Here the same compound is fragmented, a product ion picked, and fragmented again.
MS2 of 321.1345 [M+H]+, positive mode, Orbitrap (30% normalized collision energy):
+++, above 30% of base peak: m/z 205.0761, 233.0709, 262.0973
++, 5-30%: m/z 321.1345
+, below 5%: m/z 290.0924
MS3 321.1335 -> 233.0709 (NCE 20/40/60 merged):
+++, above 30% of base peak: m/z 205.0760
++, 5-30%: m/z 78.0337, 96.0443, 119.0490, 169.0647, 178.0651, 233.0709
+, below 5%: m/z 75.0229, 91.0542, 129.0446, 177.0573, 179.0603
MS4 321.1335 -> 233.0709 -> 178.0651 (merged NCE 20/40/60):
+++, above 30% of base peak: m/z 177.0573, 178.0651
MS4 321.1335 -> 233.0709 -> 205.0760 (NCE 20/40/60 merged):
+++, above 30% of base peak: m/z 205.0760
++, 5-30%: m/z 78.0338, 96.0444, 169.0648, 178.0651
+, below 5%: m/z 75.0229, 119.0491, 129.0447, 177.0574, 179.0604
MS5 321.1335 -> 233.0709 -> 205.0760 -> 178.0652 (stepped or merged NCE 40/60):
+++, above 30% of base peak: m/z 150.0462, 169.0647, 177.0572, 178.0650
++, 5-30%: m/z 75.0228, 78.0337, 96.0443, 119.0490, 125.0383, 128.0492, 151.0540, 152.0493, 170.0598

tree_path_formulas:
C18H17N4O2+ -(C3H8N2O)-> C15H9N2O+ -(C2HNO)-> C13H8N+
C18H17N4O2+ -(C3H8N2O)-> C15H9N2O+ -(CO)-> C14H9N2+ -(CHN)-> C13H8N+
- Anyone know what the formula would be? C18H16N4O2
- Annotated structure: CNC(=O)CNC(=O)c1cc(-c2ccccn2)nc2ccccc12
